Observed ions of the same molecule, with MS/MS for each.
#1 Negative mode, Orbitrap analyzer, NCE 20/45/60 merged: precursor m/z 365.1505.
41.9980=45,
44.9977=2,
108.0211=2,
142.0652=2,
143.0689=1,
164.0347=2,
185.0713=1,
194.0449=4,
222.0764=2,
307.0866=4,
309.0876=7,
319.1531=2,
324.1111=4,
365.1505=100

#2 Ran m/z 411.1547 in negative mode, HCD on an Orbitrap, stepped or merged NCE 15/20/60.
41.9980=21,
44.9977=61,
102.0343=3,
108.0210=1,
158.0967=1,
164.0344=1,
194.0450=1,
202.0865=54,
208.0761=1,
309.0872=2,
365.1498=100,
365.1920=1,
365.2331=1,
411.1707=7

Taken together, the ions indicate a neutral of 366.1578 from 365.1505 as [M-H]-, 366.1565 from 411.1547 as [M+HCOO]-.
Q: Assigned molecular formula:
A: C21H22N2O4
Q: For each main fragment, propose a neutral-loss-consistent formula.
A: from the [M+HCOO]- precursor, 365.1498 C21H21N2O4-, 202.0865 C12H12NO2-, 102.0343 C7H4N-, 41.9980 CNO-
Q: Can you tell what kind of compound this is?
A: Organoheterocyclic compounds / Indoles and derivatives
Q: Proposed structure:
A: c1c2c(cc(OC)c1C(=O)NCCc1c[nH]c3ccccc13)OCCCO2
Q: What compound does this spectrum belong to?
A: N-[2-(1H-indol-3-yl)ethyl]-8-methoxy-3,4-dihydro-2H-1,5-benzodioxepine-7-carboxamide
